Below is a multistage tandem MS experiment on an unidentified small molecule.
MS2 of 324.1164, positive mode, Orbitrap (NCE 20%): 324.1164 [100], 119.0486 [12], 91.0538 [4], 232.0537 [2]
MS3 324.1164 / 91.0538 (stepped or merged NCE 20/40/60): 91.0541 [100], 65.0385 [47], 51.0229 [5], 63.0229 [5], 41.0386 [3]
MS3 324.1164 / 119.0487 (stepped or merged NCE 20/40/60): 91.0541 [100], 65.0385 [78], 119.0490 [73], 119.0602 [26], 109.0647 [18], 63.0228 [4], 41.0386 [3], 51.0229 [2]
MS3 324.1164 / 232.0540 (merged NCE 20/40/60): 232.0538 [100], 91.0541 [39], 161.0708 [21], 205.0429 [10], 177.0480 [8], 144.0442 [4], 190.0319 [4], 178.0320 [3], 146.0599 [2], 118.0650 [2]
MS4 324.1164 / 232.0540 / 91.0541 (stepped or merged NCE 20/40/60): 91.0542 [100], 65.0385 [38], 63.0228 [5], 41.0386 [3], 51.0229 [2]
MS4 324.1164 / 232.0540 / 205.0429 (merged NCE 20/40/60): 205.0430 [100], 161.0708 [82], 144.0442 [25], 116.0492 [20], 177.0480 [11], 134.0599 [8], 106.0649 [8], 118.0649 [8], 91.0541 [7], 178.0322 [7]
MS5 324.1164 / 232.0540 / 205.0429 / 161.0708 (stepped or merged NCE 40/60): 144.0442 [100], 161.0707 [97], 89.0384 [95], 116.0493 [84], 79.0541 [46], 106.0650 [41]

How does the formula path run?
C18H18N3OS+, minus C11H11N3OS gives C7H7+
C18H18N3OS+, minus C10H11N3S gives C8H7O+
C18H18N3OS+, minus C7H8 gives C11H10N3OS+, minus C4H3N3OS gives C7H7+
C18H18N3OS+, minus C7H8 gives C11H10N3OS+, minus CHN gives C10H9N2OS+, minus CS gives C9H9N2O+
Adduct: [M+H]+
Formula: C18H17N3OS
Smiles: Cc1ccc(C(=O)c2sc(NCc3ccccc3)nc2N)cc1
